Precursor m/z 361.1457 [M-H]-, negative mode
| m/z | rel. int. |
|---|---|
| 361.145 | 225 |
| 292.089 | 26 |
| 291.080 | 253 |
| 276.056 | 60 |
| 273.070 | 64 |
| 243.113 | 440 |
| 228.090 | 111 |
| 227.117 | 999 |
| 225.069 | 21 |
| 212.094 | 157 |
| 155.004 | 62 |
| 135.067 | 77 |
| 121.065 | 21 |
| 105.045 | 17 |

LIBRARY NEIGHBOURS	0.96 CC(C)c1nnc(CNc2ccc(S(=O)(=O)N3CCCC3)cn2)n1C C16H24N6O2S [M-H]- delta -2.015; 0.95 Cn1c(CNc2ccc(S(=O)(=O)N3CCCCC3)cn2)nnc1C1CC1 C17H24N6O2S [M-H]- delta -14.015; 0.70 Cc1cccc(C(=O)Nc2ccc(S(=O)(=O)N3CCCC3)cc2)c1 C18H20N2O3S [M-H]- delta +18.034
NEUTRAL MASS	362.1525
FORMULA	C16H22N6O2S
PRECURSOR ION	C16H21N6O2S-
SMILES	Cn1c(CNc2ccc(S(=O)(=O)N3CCCC3)cn2)nnc1C1CC1
INSTRUMENT	Bruker timsTOF Pro 2
COLLISION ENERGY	40 eV
CCS	194.0
